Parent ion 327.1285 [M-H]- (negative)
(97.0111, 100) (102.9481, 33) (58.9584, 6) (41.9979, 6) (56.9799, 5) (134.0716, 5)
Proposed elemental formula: C17H20N4OS
Do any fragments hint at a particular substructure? 41.9979 = cyanate
Contained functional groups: amide; pyrrolidine; thiophene; pyrimidine
Which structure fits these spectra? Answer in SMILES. Cc1ccc(C(=O)NC2CCN(c3ncnc4c3CCC4)C2)s1
Assigned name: N-(1-{5H,6H,7H-CYCLOPENTA[D]PYRIMIDIN-4-YL}PYRROLIDIN-3-YL)-5-METHYLTHIOPHENE-2-CARBOXAMIDE
Instrument: Orbitrap ID-X
Which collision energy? 60% (normalized)
